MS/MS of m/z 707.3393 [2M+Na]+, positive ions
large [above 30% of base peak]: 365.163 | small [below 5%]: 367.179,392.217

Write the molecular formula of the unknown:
C20H23FN2O2
Which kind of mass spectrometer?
Bruker timsTOF Pro 2
Which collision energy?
20 eV
Collision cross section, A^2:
267.2
